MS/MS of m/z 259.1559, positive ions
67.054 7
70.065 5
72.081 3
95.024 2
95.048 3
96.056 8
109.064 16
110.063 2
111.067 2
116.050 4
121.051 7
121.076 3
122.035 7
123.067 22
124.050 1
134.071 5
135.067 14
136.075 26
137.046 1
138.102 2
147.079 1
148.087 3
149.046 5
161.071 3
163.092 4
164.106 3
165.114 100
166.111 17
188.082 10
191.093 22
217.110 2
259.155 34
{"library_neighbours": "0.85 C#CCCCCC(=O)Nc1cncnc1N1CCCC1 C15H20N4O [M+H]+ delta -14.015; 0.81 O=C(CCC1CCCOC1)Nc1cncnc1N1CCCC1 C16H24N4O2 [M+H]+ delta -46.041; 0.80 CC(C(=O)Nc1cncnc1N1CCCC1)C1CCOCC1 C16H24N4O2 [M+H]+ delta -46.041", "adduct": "[M+H]+", "formula": "C14H18N4O", "fragments": "191.093 C9H11N4O+, 188.082 C10H10N3O+, 165.114 C8H13N4+, 135.067 C6H7N4+, 123.067 C5H7N4+", "smiles": "O=C(Nc1cncnc1N1CCCC1)C1CC=CC1", "instrument": "Bruker timsTOF Pro 2", "collision_energy": "40 eV", "ccs": "161.2"}
